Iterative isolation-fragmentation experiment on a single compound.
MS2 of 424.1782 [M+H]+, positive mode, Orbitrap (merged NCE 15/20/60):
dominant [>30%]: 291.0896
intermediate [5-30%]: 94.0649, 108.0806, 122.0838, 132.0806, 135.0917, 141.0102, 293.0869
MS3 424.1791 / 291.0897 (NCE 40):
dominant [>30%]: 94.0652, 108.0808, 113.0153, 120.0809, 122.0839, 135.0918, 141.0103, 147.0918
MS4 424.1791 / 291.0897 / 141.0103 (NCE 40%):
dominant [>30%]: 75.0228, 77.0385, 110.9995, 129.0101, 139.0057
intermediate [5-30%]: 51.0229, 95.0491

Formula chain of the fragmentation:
C24H27ClN3O2+, minus C9H11N gives C15H16ClN2O2+, minus C8H10N2O gives C7H6ClO+
Predicted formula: C24H26ClN3O2
Molecular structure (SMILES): Cn1cccc1C(CNC(=O)COc1ccc(Cl)cc1)N1CCc2ccccc2C1
